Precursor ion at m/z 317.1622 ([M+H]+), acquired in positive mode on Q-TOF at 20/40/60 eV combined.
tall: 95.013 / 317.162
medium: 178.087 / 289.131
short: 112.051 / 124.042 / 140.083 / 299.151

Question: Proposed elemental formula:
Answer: C16H20N4O3
Question: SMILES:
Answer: CCOc1cc(NC2CCN(C(=O)c3ccoc3)CC2)ncn1
